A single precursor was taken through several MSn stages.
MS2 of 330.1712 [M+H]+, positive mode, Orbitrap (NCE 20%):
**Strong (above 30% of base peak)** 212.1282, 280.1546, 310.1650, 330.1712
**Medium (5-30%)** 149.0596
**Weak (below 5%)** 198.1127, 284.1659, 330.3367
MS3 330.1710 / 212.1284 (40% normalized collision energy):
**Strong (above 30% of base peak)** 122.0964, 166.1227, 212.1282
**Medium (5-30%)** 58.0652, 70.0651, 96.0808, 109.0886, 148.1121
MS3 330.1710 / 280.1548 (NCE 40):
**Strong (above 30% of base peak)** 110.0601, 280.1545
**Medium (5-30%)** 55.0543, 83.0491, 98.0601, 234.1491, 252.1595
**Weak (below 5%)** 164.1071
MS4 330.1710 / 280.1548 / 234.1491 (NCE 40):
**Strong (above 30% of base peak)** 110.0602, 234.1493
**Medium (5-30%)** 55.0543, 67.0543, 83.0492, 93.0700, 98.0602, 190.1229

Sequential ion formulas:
C16H25FNO5+, minus C5H7FO2 gives C11H18NO3+
C16H25FNO5+, minus CH3FO gives C15H22NO4+, minus CH2O2 gives C14H20NO2+
What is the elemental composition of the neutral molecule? C16H24FNO5. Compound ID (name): (2R,5S)-5-[1-(4-fluorooxane-4-carbonyl)piperidin-4-yl]oxolane-2-carboxylic acid. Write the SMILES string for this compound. O=C(O)C1CCC(C2CCN(C(=O)C3(F)CCOCC3)CC2)O1.
